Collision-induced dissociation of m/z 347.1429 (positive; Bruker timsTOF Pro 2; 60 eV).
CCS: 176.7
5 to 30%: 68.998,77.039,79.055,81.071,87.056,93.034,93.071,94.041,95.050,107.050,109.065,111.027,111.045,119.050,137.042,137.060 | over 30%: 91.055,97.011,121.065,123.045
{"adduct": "[M+H]+", "formula": "C18H22N2O3S", "smiles": "CC(CNC(=O)N1CCOc2cc(O)ccc2C1)Cc1cccs1"}
